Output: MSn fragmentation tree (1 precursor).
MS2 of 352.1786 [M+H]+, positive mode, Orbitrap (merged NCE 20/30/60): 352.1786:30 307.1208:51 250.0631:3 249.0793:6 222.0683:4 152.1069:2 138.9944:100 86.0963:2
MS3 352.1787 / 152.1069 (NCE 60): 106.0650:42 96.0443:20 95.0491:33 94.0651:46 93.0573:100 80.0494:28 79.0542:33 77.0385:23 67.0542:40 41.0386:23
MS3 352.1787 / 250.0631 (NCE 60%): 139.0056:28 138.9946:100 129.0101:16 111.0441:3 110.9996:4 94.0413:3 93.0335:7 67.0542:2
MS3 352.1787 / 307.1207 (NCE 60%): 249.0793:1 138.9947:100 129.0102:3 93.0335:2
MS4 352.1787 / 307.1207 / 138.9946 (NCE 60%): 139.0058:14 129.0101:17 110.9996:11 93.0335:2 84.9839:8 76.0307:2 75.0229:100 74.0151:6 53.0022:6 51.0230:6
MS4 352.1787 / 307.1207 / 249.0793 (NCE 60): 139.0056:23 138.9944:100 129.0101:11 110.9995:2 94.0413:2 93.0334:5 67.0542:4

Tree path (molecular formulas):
C18H27ClN3O2+, minus C9H13ClN2O gives C9H14NO+
C18H27ClN3O2+, minus C5H14N2 gives C13H13ClNO2+
C18H27ClN3O2+, minus C2H7N gives C16H20ClN2O2+, minus C9H16N2O gives C7H4ClO+
C18H27ClN3O2+, minus C2H7N gives C16H20ClN2O2+, minus C3H6O gives C13H14ClN2O+
- Anyone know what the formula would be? C18H26ClN3O2
- Propose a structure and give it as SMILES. CN(C)CCCNC(=O)C1CCN(C(=O)c2ccccc2Cl)CC1
